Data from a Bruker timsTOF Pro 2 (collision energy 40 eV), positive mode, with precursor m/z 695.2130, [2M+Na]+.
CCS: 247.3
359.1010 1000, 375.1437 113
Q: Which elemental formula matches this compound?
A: C19H16N2O4
Q: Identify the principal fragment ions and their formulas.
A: 359.1010 C19H16N2NaO4+
